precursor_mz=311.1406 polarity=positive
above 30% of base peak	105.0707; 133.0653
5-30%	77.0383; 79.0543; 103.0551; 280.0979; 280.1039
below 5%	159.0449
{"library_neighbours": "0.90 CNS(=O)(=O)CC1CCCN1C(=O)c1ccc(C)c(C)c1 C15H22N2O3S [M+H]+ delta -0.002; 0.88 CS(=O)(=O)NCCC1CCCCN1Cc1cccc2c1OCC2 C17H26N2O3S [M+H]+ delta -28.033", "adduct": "[M+H-CH3OH]+", "neutral_mass": "342.1580", "formula": "C19H22N2O4", "groups": "amide; methoxy; benzene ring; furan", "smiles": "COc1ccc(C(NC(=O)C(C)NC(=O)c2ccoc2)C2CC2)cc1", "instrument": "Bruker timsTOF Pro 2", "collision_energy": "stepped 20/40/60 eV", "ccs": "170.3"}
